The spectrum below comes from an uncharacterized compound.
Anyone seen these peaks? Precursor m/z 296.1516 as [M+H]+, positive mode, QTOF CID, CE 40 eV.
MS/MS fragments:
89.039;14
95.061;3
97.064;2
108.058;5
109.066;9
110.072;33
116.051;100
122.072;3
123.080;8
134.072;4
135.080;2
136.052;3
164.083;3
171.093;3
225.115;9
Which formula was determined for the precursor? C16H18N5O+
Identify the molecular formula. C16H17N5O
Please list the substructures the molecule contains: lactam, secondary amine, nitrile, benzene ring, pyrazole
Structure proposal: Cn1cc(N2CCC(NCc3ccc(C#N)cc3)C2=O)cn1
